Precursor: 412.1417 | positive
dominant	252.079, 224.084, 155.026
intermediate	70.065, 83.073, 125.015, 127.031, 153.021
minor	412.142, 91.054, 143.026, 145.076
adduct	[M+H]+
formula	C22H22ClN3O3
fragments	252.079 C13H15ClNO2+; 224.084 C12H15ClNO+; 155.026 C8H8ClO+
diagnostic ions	125.015 = chlorobenzyl; 70.065 = pyrrolinium (proline/pyrrolidine immonium)
smiles	c1(C)cc(Cl)ccc1OCC(=O)N1CCCC1c1nc(-c2cccc(C)c2)no1
name	2-(4-CHLORO-2-METHYLPHENOXY)-1-{2-[3-(3-METHYLPHENYL)-1,2,4-OXADIAZOL-5-YL]PYRROLIDIN-1-YL}ETHAN-1-ONE
instrument	Orbitrap ID-X
collision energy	merged NCE 20/30/60
